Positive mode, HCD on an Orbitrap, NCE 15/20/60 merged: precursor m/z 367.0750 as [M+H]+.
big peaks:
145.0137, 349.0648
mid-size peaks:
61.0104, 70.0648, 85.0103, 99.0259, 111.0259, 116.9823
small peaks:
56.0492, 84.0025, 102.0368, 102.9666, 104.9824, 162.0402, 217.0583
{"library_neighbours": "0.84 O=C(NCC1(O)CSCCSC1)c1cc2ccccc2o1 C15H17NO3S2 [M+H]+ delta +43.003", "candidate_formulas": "C15H17ClF2O6 (-1.2 ppm), C14H17F3N2O2S2 (-1.7 ppm), C11H14Cl2F2N8 (-2.5 ppm); 80 CHNOPSFCl formulas within 5 ppm", "formula": "C14H17F3N2O2S2", "precursor_ion": "C14H18F3N2O2S2+", "fragments": "349.0648 C14H16F3N2OS2+; 145.0137 C6H9S2+; 116.9823 C4H5S2+; 99.0259 C5H7S+; 70.0648 C4H8N+", "neutral_losses": "H2O (water) to 349.0648", "groups": "alcohol; urea; thioether; benzene ring; trifluoromethyl", "smiles": "O=C(NCC1(O)CSCCSC1)Nc1ccc(C(F)(F)F)cc1"}
